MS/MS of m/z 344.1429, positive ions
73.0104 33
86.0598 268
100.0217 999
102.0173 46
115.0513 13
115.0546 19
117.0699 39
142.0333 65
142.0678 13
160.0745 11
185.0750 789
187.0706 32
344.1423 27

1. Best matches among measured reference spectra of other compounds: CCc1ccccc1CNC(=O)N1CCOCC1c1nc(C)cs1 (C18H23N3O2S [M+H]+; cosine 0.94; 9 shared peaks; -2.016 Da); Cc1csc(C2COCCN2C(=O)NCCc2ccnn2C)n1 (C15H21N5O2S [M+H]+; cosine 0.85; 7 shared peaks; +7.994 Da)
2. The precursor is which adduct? [M+H]+
3. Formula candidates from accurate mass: C18H21N3O2S (+0.5 ppm), C12H27Cl2N5S (-2.3 ppm), C15H22FN3O3S (-2.8 ppm); 56 CHNOPSFCl formulas within 10 ppm
4. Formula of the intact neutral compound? C18H21N3O2S
5. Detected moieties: urea; benzene ring; morpholine; thiazole
6. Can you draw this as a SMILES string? Cc1csc(C2COCCN2C(=O)NCC2Cc3ccccc32)n1
7. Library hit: N-({bicyclo[4.2.0]octa-1,3,5-trien-7-yl}methyl)-3-(4-methyl-1,3-thiazol-2-yl)morpholine-4-carboxamide
8. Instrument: Bruker timsTOF Pro 2
9. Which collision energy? stepped 20/40/60 eV
10. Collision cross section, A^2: 175.8
